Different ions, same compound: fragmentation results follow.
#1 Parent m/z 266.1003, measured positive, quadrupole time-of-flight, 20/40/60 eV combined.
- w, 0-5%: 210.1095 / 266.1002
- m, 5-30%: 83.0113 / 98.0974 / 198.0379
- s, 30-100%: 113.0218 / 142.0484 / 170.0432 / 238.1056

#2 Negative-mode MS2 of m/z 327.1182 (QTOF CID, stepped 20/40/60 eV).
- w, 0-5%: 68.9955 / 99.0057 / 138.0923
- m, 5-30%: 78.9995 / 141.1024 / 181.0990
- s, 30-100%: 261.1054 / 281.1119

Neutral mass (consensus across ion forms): 282.1196 from 266.1003 as [M+H-NH3]+; 282.1200 from 327.1182 as [M+HCOO]-
Predicted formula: C11H17F3N2O3
Identify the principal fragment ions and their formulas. from the [M+HCOO]- precursor, 281.1119 C11H16F3N2O3-, 261.1054 C11H15F2N2O3-, 141.1024 C7H13N2O-
Output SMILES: NC(=O)CN(C(=O)COCC(F)(F)F)C1CCCC1
